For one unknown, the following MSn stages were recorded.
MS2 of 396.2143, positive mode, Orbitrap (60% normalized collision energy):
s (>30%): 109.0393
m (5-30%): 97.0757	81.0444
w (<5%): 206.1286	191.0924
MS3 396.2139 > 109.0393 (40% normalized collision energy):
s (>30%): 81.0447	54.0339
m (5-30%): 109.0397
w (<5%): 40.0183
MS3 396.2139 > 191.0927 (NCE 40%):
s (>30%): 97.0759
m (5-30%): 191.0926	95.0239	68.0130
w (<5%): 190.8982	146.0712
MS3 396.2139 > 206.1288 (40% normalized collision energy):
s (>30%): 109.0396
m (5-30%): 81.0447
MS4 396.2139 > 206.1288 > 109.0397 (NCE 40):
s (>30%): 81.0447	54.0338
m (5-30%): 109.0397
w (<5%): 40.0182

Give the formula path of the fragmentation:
C20H26N7O2+ -(C15H21N5O)-> C5H5N2O+
C20H26N7O2+ -(C11H15N3O)-> C9H11N4O+
C20H26N7O2+ -(C9H10N4O)-> C11H16N3O+ -(C6H11N)-> C5H5N2O+
What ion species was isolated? [M+H]+. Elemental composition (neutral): C20H25N7O2. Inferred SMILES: Cc1cc(C)n(-c2cc(OCC3CCN(C(=O)c4cncn4C)CC3)ncn2)n1.
